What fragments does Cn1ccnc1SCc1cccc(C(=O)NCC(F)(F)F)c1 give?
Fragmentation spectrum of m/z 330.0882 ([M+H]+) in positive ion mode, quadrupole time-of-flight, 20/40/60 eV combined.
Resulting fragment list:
77.039  0.07 / 79.054  0.07 / 90.047  0.11 / 91.054  0.15 / 110.022  0.17 / 114.025  0.26 / 118.042  0.08 / 119.049  0.14 / 188.069  0.20 / 216.064  0.88 / 231.060  0.33 / 330.089  1.00
